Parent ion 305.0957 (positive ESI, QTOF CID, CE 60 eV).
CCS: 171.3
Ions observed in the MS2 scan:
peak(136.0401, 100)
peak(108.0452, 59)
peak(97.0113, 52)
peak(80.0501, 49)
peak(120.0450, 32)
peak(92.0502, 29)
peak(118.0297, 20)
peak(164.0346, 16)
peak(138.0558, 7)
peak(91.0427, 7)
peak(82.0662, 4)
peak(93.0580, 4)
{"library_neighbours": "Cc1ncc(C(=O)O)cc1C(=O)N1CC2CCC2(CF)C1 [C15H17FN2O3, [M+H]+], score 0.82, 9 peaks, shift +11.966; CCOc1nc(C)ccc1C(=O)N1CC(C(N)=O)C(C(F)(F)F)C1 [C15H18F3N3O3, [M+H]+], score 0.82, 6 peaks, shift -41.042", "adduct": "[M+H]+", "formula": "C15H16N2O3S", "fragments": "164.0346 C8H6NO3+; 136.0401 C7H6NO2+; 120.0450 C7H6NO+; 118.0297 C7H4NO+; 108.0452 C6H6NO+; 97.0113 C5H5S+; 92.0502 C6H6N+; 80.0501 C5H6N+", "smiles": "Cc1ncc(C(=O)O)cc1C(=O)NC(C)Cc1ccsc1"}
